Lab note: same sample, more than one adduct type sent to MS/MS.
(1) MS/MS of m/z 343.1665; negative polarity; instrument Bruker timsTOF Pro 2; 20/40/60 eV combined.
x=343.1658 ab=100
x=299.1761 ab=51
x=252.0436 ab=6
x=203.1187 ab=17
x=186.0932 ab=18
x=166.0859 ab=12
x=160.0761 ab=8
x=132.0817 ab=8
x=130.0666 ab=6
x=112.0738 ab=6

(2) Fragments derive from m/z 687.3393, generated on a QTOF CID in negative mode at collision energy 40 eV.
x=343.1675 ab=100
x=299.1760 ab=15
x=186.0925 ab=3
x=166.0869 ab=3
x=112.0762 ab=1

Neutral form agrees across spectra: 344.1738 from 343.1665 as [M-H]-, 344.1733 from 687.3393 as [2M-H]-.
Question: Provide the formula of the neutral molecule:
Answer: C19H24N2O4
Question: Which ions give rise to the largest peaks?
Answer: from the [2M-H]- precursor, 343.1675 C19H23N2O4-, 299.1760 C18H23N2O2-
Question: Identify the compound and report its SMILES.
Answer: CC(NC(=O)C1CCCC1)C(=O)N1CCc2c(cccc2C(=O)O)C1
Question: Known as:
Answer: 2-[2-(cyclopentylformamido)propanoyl]-1,2,3,4-tetrahydroisoquinoline-5-carboxylic acid
